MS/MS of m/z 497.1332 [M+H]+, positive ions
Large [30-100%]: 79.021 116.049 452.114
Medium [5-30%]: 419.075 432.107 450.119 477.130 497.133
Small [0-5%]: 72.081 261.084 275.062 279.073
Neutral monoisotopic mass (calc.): 496.1271. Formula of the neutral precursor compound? C24H16F4N6O2. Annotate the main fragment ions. 477.130 C24H16F3N6O2+, 452.114 C23H14F4N5O+, 450.119 C23H15F3N5O2+, 432.107 C23H13F3N5O+, 116.049 C8H6N+. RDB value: 18. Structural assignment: O=C(N)c1cc(C(=O)Nc2c(C(F)(F)F)nn(Cc3ccc(C#N)cc3)c2C)c2ccc(F)cc2n1. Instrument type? Orbitrap ID-X. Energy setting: NCE 30.
